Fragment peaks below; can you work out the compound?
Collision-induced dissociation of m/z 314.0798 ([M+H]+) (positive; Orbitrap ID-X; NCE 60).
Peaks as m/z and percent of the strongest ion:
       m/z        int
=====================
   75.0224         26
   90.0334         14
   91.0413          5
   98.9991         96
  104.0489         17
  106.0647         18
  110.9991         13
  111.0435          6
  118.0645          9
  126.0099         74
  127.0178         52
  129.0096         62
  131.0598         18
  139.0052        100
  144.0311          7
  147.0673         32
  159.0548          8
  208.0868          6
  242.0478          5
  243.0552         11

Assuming [M+H]+, subtracting the adduct gives 314.0798 - 1.0073 = 313.0725 Da for the neutral.
31 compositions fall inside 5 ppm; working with C15H12ClN5O (-1.6 ppm; RDBE 12).
Fragments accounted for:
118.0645 C8H8N+, loss of C7H5ClN4O
110.9991 C6H4Cl+, loss of C9H9N5O
106.0647 C7H8N+, loss of C8H5ClN4O
104.0489 C7H6N+, loss of C8H7ClN4O
91.0413 C6H5N+, loss of C9H8ClN4O
90.0334 C6H4N+, loss of C9H9ClN4O
75.0224 C6H3+, loss of C9H10ClN5O
Substructures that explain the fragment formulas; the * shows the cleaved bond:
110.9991 *c1ccc(Cl)cc1
106.0647 *N(C)c1ccccc1
104.0489 *N(C)c1ccccc1
91.0413 *N(*)c1ccccc1
Note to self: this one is CN(C(=O)c1nnn(-c2ccc(Cl)cc2)n1)c1ccccc1, C15H12ClN5O.
